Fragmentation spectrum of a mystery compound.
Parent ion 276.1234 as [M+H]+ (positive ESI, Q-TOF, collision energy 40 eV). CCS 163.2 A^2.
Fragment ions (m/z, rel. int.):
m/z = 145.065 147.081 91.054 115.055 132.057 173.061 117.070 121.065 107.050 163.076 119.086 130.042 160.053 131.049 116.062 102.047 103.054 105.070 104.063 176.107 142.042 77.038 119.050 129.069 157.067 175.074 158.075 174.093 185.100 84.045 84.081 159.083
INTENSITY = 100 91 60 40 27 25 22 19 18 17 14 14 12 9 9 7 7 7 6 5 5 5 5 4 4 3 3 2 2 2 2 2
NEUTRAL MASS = 275.1158
PRECURSOR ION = C15H18NO4+
DIAGNOSTIC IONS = 91.054 = benzyl/tropylium
FORMULA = C15H17NO4
SMILES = COc1ccc(C2C(C(=O)O)CC(=O)N2C2CC2)cc1
NAME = 1-cyclopropyl-2-(4-methoxyphenyl)-5-oxopyrrolidine-3-carboxylic acid
